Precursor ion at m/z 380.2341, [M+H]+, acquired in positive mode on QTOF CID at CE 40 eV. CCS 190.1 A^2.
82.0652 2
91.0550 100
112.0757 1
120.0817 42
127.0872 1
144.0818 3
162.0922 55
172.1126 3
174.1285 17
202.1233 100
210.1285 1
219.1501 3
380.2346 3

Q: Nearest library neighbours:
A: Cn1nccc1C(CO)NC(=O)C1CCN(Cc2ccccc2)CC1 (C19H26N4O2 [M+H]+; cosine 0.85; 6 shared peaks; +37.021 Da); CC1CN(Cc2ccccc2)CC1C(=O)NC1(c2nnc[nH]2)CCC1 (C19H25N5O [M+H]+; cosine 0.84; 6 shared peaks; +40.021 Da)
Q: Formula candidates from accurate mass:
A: C23H29N3O2 (+2.2 ppm), C20H33ClF3N (+3.9 ppm), C15H34ClN7S (-4.4 ppm), C18H35FNO4P (-5.1 ppm); 36 CHNOPSFCl formulas within 10 ppm
Q: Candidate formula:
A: C23H29N3O2
Q: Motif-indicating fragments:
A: 91.0550 = benzyl/tropylium
Q: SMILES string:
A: CC(=O)Nc1cccc(C(C)NC(=O)C2CCN(Cc3ccccc3)CC2)c1
